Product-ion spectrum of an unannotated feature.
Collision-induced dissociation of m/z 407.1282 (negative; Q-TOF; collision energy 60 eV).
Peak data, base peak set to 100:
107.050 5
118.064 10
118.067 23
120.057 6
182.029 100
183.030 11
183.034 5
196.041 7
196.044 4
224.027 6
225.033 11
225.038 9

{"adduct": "[M+HCOO]-", "formula": "C18H22N2O4S", "smiles": "COc1cc(CC(=O)NC(C)c2cccc(S(N)(=O)=O)c2)ccc1C"}
